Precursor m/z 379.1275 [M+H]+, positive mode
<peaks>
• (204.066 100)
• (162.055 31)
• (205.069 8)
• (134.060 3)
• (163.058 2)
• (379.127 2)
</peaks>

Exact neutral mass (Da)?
378.1191
Deduce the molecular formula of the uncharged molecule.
C19H17F3N2O3
Unsaturation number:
11
Translate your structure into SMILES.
O=C(CCN1C(=O)COc2ccccc21)N(CC(F)F)c1ccc(F)cc1
Assigned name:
N-(2,2-difluoroethyl)-N-(4-fluorophenyl)-3-(3-oxo-3,4-dihydro-2H-1,4-benzoxazin-4-yl)propanamide
Instrument:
Bruker timsTOF Pro 2
CE:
20 eV
Collision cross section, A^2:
183.4
